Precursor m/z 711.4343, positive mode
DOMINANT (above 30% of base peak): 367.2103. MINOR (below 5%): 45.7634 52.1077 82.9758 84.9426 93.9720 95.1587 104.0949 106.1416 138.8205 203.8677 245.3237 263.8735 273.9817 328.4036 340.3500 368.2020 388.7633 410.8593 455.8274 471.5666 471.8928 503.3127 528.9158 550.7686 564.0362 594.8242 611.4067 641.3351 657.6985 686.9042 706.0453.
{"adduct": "[2M+Na]+", "formula": "C19H28N4O2", "precursor_ion": "C38H56N8NaO4+", "instrument": "Bruker timsTOF Pro 2", "collision_energy": "60 eV", "ccs": "275.2"}
